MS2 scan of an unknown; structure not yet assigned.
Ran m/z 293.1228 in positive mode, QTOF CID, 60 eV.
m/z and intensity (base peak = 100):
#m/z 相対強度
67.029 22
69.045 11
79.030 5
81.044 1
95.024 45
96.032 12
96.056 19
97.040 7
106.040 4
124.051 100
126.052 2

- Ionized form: [M+H]+
- What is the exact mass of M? 292.1147
- What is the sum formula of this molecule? C11H15F3N4O2
- Calc. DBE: 5
- Write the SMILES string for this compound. CCOc1cncc(NCC(=O)N(C)CC(F)(F)F)n1
